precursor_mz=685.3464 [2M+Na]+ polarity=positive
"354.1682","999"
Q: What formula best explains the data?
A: C19H25NO4
Q: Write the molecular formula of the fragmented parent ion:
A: C38H50N2NaO8+
Q: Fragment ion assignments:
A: 354.1682 C19H25NNaO4+
Q: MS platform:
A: Bruker timsTOF Pro 2
Q: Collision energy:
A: 40 eV
Q: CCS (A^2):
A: 248.8
